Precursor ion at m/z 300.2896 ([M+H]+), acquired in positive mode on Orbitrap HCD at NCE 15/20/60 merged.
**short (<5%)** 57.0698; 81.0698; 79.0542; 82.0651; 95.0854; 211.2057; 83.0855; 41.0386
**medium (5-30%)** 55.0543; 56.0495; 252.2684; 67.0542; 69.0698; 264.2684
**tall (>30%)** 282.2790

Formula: C18H37NO2
Neutral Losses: H2O (water) to 282.2790
Class: Organic nitrogen compounds > Organonitrogen compounds > Amines
Smiles: CCCCCCCCCCCCCC=CC(O)C(N)CO
Name: sphingosine
